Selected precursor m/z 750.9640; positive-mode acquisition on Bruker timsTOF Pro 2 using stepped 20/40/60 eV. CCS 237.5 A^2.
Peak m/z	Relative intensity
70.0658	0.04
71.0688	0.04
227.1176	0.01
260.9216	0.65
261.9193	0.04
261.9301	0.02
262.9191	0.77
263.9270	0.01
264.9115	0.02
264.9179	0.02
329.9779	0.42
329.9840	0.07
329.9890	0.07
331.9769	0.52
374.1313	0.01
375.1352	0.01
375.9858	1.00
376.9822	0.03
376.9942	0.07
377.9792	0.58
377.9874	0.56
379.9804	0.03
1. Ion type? [2M+H]+
2. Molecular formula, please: C13H14BrNO5S
3. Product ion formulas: 375.9858 C13H15BrNO5S+; 329.9779 C12H13BrNO3S+; 260.9216 C8H6BrO3S+; 70.0658 C4H8N+
4. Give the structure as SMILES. CS(=O)(=O)c1cc(C(=O)N2CCCC2C(=O)O)ccc1Br
